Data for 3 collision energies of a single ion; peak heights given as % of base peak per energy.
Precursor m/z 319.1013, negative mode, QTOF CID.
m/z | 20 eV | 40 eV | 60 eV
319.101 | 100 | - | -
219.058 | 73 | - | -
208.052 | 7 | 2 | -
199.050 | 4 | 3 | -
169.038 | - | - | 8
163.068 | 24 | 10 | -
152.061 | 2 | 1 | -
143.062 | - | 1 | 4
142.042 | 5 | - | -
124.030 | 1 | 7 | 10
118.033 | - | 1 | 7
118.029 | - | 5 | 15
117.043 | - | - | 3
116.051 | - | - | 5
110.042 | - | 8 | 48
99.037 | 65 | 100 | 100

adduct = [M-H]-
fragments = 219.058 C11H8FN2O2-, 163.068 C9H8FN2-, 124.030 C5H3FN3-, 118.029 C7H4NO-, 110.042 C6H5FN-
formula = C15H14F2N4O2
smiles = Cc1[nH]nc(C(=O)NC2CCN(c3ccccc3F)C2=O)c1F
